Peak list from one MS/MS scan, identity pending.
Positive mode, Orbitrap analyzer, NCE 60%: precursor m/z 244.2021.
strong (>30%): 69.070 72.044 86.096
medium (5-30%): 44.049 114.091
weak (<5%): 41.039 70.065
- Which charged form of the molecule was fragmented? [M+H]+
- what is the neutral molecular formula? C12H25N3O2
- Best-matching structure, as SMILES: CCC(C)C(N)C(=O)NCCN1CCOCC1
